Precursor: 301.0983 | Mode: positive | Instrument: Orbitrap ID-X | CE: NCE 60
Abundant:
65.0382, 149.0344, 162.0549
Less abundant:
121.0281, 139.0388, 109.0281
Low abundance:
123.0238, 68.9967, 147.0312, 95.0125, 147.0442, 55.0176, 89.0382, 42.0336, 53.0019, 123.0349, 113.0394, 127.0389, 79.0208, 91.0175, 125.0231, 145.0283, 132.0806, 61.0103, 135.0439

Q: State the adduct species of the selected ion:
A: [M+H]+
Q: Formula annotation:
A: C16H13FN2O3
Q: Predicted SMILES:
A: CC(=NNC(=O)c1cccc(F)c1)c1ccc2c(c1)OCO2
